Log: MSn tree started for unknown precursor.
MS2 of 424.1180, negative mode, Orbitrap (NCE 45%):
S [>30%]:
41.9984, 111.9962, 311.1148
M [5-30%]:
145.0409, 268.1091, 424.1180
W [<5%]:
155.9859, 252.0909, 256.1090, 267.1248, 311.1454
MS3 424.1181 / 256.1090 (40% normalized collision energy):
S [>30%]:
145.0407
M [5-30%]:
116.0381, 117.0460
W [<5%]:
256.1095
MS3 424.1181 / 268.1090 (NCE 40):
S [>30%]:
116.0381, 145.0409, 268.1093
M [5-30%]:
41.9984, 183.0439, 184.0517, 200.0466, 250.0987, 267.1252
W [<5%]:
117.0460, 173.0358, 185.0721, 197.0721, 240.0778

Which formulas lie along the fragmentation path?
C21H19ClN5O3-, minus C7H5ClN2O gives C14H14N3O2-
C21H19ClN5O3-, minus C6H5ClN2O gives C15H14N3O2-
1. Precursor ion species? [M-H]-
2. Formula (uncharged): C21H20ClN5O3
3. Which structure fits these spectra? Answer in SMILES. O=C(NCC1CCCN(C(=O)c2n[nH]c3ccccc3c2=O)C1)c1ccncc1Cl
